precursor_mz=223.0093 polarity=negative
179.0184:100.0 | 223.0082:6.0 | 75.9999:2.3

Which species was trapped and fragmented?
[M-H]-
Which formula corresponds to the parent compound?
C7H7ClF2N2O2
Which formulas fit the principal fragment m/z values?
179.0184 C6H6ClF2N2-
Total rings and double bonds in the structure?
4
Annotation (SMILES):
Cc1c(Cl)c(C(F)F)nn1CC(=O)O
Instrument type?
Orbitrap ID-X
CE:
NCE 20%
